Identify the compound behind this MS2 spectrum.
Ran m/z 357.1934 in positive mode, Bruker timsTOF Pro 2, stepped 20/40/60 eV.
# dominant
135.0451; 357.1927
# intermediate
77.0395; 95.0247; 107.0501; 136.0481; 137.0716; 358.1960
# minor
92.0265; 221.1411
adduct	[M+H]+
neutral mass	356.1848
precursor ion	C19H25N4O3+
fragments	135.0451 C8H7O2+; 95.0247 C4H3N2O+; 77.0395 C6H5+
diagnostic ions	135.0451 = methylenedioxybenzyl or methoxybenzoyl, 77.0395 = phenyl
formula	C19H24N4O3
rdbe	10
groups	amide, methoxy, benzene ring, piperazine, imidazole
smiles	C(C)(C)n1cnc(C(=O)N2CCN(C(=O)c3ccc(OC)cc3)CC2)c1
